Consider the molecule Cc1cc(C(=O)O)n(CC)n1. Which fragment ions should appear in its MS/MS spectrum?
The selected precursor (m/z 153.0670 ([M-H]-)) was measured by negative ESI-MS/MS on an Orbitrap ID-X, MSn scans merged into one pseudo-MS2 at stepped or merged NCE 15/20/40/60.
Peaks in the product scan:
dominant: 81.0454
intermediate: 40.0189,68.0502,109.0769,153.0667
